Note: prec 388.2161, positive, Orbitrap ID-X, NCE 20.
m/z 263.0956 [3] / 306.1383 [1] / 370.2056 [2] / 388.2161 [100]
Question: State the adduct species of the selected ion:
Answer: [M+H]+
Question: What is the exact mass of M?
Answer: 387.2093
Question: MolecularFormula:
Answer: C20H29N5OS
Question: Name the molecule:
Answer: 2-(4-CYCLOHEXYLPIPERAZINE-1-CARBONYL)-N,N,5-TRIMETHYLTHIENO[3,4-D]PYRIMIDIN-4-AMINE
Question: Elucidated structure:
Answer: c12csc(C)c1c(N(C)C)nc(C(=O)N1CCN(C3CCCCC3)CC1)n2
